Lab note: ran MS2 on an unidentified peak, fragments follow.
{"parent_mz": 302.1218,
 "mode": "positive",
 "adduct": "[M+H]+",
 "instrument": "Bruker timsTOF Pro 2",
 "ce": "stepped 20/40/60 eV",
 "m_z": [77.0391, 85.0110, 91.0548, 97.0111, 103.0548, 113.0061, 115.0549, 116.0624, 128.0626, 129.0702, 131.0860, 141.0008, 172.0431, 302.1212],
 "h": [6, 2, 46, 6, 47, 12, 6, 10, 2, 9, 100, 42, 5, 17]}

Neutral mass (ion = [M+H]+): 302.1218 - 1.0073 = 301.1145 Da.
Of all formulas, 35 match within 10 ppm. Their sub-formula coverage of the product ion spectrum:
C14H20FNO3S -0.9 ppm, 100%
C8H21FN5O2PS +2.5 ppm, 86%
C17H19NO2S +2.9 ppm, 100%
C12H20ClN5S +5.7 ppm, 84%
C14H23NO2S2 -8.3 ppm, 94%
Fragment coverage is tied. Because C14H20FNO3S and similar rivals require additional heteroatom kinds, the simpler C17H19NO2S is chosen (+2.9 ppm; RDBE 9).
Peak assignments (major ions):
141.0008 C6H5O2S+, loss of C11H15N
131.0860 C10H11+, loss of C7H9NO2S
113.0061 C5H5OS+, loss of C12H15NO
103.0548 C8H7+, loss of C9H13NO2S
91.0548 C7H7+, loss of C10H13NO2S
Give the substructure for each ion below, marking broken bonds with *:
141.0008 *Cc1ccc(C(=O)O)s1
131.0860 *CC1(c2ccccc2)CC1
113.0061 *C(=O)c1ccc(*)s1
Conclusion: 5-({methyl[(1-phenylcyclopropyl)methyl]amino}methyl)thiophene-2-carboxylic acid, C17H19NO2S, CN(Cc1ccc(C(=O)O)s1)CC1(c2ccccc2)CC1.
